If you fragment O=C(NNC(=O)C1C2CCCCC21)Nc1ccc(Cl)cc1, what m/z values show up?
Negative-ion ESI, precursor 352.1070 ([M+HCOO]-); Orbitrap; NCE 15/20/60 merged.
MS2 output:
[(41.998; 11) (57.009; 2) (153.103; 100) (179.082; 22) (306.100; 90)]
